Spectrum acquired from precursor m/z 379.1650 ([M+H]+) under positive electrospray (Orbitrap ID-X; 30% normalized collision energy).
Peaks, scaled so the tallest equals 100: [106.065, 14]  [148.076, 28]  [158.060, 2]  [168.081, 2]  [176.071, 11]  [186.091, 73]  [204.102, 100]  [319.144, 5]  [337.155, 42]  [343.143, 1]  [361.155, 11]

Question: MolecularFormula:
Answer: C22H22N2O4
Question: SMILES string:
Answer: CC(=O)Nc1ccc(CC(=O)N2CCCC3(C2)OC(=O)c2ccccc23)cc1
